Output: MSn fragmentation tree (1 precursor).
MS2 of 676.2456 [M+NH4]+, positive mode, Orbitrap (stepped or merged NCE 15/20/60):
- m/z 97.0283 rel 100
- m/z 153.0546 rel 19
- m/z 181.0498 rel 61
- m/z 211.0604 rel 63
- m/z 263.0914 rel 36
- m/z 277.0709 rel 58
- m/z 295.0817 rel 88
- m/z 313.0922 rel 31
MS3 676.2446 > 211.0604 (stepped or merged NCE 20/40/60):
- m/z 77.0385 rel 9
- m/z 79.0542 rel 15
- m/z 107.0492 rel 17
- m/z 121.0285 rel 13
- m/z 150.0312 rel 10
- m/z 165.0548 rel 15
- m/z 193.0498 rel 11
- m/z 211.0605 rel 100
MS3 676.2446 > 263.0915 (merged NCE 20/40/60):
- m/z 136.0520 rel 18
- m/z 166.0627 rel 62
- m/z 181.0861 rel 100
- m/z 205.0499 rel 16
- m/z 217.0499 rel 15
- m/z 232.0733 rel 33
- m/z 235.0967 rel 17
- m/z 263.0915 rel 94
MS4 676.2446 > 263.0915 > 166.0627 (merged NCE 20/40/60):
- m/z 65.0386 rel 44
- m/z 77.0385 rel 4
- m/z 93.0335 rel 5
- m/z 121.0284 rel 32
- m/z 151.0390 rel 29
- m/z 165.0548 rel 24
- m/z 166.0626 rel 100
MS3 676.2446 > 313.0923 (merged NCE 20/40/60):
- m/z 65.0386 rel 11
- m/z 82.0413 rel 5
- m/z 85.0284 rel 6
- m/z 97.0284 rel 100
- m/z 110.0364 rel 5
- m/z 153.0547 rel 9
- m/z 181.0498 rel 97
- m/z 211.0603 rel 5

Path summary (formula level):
C29H42NO17+ -(C19H31NO12)-> C10H11O5+
C29H42NO17+ -(C15H27NO12)-> C14H15O5+ -(C5H5O2)-> C9H10O3+
C29H42NO17+ -(C15H25NO9)-> C14H17O8+
Give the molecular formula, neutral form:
C29H38O17
To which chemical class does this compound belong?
Hydrolyzable tannins
Structure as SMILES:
COc1cc(C(=O)OCC2(O)COC(OCC3OC(Oc4c(OC)cc(CO)cc4OC)C(O)C(O)C3O)C2O)cc(OC)c1O
